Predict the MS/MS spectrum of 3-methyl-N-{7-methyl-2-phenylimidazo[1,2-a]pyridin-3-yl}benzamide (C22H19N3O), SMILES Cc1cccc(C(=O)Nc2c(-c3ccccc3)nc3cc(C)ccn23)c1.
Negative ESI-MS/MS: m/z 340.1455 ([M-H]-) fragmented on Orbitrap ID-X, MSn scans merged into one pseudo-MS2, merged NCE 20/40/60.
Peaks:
{41.9982, 4}(CNO-) {117.0458, 5} {219.0928, 2} {220.0880, 10}(C14H10N3-) {248.0829, 34}(C15H10N3O-) {340.1453, 100}(C22H18N3O-).
